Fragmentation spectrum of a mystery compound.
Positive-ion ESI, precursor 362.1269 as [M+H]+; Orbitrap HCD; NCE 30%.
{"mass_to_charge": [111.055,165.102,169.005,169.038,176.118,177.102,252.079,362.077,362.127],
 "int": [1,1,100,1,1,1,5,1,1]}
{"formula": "C18H20ClN3O3", "smiles": "c1c(Cl)ccc(OC)c1C(=O)N1CCC(COc2ccc(C)nn2)C1"}
